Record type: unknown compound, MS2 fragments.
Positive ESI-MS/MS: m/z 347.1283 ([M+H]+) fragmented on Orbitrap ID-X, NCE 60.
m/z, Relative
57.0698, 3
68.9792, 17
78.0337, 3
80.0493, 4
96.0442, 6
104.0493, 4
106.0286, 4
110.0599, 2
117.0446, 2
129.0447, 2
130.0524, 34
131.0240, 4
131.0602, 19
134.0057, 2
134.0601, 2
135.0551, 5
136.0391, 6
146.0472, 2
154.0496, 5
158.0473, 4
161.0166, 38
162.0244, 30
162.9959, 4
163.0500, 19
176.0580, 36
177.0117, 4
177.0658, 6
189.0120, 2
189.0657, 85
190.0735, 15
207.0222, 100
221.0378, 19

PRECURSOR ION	C15H19N6O2S+
FORMULA	C15H18N6O2S
RDBE	10
SMILES	COC(=O)c1cccn2cc(CSc3nnnn3C(C)(C)C)nc12
